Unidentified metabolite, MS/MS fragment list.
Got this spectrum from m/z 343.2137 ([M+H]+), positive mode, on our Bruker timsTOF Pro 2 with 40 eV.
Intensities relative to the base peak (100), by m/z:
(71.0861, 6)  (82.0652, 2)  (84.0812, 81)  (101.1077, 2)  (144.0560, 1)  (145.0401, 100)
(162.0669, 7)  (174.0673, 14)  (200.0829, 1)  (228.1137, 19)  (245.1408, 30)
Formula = C19H26N4O2
Smiles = CCC(CC)C(=O)N1CCC(NC(=O)c2n[nH]c3ccccc23)CC1
